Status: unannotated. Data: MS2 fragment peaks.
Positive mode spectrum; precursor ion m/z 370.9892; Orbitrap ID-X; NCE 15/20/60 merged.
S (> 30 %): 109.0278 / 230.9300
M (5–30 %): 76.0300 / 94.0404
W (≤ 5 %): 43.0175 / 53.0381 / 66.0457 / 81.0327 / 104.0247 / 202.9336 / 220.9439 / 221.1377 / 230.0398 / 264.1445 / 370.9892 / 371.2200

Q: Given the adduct [M+H]+, what is the neutral mass? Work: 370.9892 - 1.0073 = 369.9819 Da.
The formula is C13H11IN2O3 (+1.3 ppm, RDBE 9).
Product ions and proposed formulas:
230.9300 C7H4IO+, loss of C6H8N2O2
109.0278 C6H5O2+, loss of C7H7IN2O
Candidate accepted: C(=O)(NNC(=O)c1ccoc1C)c1ccccc1I, C13H11IN2O3.
What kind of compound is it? Benzene and substituted derivatives / Benzoic acids and derivatives
